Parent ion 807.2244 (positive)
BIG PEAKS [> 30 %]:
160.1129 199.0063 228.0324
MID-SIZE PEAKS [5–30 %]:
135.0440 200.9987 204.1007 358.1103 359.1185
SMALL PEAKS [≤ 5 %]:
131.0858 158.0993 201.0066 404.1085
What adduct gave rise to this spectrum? [2M+H]+
Neutral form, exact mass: 403.1090
Which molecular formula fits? C20H21NO6S
Structural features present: carboxylic acid; sulfonamide; benzene ring; piperidine
State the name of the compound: 1-(2,3-dihydro-1,4-benzodioxine-6-sulfonyl)-4-phenylpiperidine-4-carboxylic acid
What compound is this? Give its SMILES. O=C(O)C1(c2ccccc2)CCN(S(=O)(=O)c2ccc3c(c2)OCCO3)CC1
MS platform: Bruker timsTOF Pro 2
Collision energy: 60 eV
CCS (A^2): 273.7
